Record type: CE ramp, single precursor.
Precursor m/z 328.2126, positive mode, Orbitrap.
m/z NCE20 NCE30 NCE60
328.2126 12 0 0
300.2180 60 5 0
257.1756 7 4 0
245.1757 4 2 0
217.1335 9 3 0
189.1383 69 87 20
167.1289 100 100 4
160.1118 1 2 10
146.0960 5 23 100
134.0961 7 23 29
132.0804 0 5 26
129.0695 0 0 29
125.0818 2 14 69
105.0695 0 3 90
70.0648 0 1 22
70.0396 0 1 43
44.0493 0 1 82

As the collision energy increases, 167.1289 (C8H15N4+) gives way to 146.0960 (C10H12N+) as the dominant ion.
- By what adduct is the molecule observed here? [M+H]+
- Exercise: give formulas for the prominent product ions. 300.2180 C17H26N5+, 189.1383 C12H17N2+, 167.1289 C8H15N4+, 160.1118 C11H14N+, 146.0960 C10H12N+, 134.0961 C9H12N+, 132.0804 C9H10N+, 129.0695 C10H9+
- Neutral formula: C18H25N5O
- Assigned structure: CC(C)n1ncnc1CN1CCCNC(=O)C1Cc1ccccc1
